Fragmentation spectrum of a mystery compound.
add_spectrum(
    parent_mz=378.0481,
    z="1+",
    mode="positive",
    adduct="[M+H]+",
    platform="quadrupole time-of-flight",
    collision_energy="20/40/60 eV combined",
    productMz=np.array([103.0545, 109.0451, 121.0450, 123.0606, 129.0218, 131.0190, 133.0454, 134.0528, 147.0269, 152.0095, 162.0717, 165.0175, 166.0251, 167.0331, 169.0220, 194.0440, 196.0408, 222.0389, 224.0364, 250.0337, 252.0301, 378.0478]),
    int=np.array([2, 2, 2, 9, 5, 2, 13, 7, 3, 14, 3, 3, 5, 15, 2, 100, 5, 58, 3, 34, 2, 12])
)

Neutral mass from [M+H]+: 378.0481 - 1.0073 = 377.0408 Da.
Of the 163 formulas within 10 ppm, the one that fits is C17H13ClFN3O2S (+1.9 ppm, RDBE 12).
Annotated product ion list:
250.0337 C12H9FNO2S+, loss of C5H5ClN2
222.0389 C11H9FNOS+, loss of C6H5ClN2O
194.0440 C10H9FNS+, loss of C7H5ClN2O2
129.0218 C5H6ClN2+, loss of C12H8FNO2S
Compound: c1(=O)sc(C)c(-c2ccc(F)cc2)n1CC(=O)Nc1ccc(Cl)cn1; Formula: C17H13ClFN3O2S
